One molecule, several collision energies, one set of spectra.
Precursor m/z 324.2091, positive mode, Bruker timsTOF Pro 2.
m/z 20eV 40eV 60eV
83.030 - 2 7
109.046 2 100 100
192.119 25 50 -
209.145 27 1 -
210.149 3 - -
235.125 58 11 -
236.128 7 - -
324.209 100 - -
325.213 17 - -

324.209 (C17H27FN3O2+) is most intense at low collision energy but is overtaken by 109.046 (C7H6F+) at high collision energy.
adduct	[M+H]+
formula	C17H26FN3O2
name	1-{1-[(2-fluorophenyl)methyl]piperidin-4-yl}-3-[(2S)-1-hydroxybutan-2-yl]urea
smiles	CCC(CO)NC(=O)NC1CCN(Cc2ccccc2F)CC1
